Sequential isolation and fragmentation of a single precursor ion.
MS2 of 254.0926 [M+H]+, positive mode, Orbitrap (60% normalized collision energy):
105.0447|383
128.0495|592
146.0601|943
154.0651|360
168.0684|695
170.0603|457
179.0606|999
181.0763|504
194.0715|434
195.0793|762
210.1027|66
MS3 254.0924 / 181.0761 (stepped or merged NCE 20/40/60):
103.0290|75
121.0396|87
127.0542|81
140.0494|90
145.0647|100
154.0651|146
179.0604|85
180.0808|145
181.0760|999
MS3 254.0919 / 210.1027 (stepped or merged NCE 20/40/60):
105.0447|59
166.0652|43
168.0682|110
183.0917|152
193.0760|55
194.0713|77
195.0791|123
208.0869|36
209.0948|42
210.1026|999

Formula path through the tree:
C14H12N3O2+, minus CO2 gives C13H12N3+
Question: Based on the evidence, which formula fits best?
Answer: C14H11N3O2
Question: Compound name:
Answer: 1-methyl-4-phenyl-1H-pyrazolo[3,4-b]pyridine-3-carboxylic acid
Question: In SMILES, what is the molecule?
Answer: Cn1nc(C(=O)O)c2c(-c3ccccc3)ccnc21
